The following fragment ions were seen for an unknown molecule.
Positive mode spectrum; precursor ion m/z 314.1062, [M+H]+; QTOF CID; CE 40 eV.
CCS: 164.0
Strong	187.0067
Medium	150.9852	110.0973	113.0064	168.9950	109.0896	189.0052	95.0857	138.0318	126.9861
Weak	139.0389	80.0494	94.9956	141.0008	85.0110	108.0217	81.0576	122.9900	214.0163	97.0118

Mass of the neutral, [M+H]+ basis: 314.1062 - 1.0073 = 313.0989 Da
How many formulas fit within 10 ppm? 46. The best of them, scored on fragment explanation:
C14H19NO5S +1.7 ppm, 96%
C9H20ClN5O3S +4.4 ppm, 91%
C8H20N5O4PS +5.0 ppm, 96%
Coverage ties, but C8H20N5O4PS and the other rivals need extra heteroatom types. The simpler C14H19NO5S is right (+1.7 ppm; RDBE 6).
Candidate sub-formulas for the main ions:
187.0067 C7H7O4S+, loss of C7H13NO
168.9950 C7H5O3S+, loss of C7H15NO2
126.9861 C5H3O2S+, loss of C9H17NO3
113.0064 C5H5OS+, loss of C9H15NO4
110.0973 C7H12N+, loss of C7H8O5S
109.0896 C7H11N+, loss of C7H9O5S
95.0857 C7H11+, loss of C7H9NO5S
Give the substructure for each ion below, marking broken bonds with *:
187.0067 *C(=O)c1c(C)oc(C)c1S(*)(=O)=O
110.0973 *N1CC2CCCC2C1
109.0896 *N1CC2CCCC2C1
95.0857 *CC1CCCC1C*
Candidate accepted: Cc1oc(C)c(S(=O)(=O)N2CC3CCCC3C2)c1C(=O)O, C14H19NO5S.
Exact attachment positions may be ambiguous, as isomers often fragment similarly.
